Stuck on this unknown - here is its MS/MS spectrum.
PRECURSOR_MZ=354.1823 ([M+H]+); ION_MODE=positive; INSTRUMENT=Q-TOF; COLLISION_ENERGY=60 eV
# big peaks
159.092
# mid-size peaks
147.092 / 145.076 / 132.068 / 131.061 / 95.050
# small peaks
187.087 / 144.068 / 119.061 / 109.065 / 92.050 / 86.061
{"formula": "C20H23N3O3", "smiles": "n1c(CC)n(CC(=O)N2CCOCC2c2ccc(C)o2)c2ccccc12"}
